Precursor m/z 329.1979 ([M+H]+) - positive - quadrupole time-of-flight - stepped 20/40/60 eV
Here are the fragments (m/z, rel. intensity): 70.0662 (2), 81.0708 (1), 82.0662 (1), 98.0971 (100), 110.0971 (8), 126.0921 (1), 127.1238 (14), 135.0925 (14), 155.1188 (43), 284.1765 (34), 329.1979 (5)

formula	C18H24N4O2
smiles	Cc1ccccc1Cc1nnc(CN2CCCCC2(C)C(N)=O)o1
